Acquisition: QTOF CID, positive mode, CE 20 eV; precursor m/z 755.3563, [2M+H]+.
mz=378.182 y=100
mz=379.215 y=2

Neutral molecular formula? C22H23N3O3
Precursor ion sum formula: C44H47N6O6+
Main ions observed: 378.182 C22H24N3O3+
